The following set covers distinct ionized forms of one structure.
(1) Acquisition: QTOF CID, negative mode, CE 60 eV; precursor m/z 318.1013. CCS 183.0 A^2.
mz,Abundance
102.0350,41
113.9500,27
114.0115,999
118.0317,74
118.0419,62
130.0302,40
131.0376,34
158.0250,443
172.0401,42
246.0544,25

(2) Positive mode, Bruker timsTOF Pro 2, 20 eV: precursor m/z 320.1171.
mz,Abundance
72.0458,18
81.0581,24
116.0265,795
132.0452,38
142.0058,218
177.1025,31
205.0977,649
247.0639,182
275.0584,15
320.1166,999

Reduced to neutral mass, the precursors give 319.1086 from 318.1013 as [M-H]-; 319.1098 from 320.1171 as [M+H]+.
- Deduce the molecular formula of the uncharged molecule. C16H18ClN3O2
- Which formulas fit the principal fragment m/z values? from the [M+H]+ precursor, 247.0639 C13H12ClN2O+; 205.0977 C11H13N2O2+; 142.0058 C6H5ClNO+; 132.0452 C8H6NO+; 116.0265 C5H7ClN+
- Top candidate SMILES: CN(C)C(=O)Cc1ccc(NC(=O)c2cc(Cl)cn2C)cc1
- Give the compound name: 4-chloro-N-{4-[(dimethylcarbamoyl)methyl]phenyl}-1-methyl-1H-pyrrole-2-carboxamide
